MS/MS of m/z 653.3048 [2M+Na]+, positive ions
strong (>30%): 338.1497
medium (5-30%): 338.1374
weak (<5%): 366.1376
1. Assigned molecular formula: C17H21N3O3
2. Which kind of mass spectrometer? Bruker timsTOF Pro 2
3. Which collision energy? 20 eV
4. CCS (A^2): 253.2
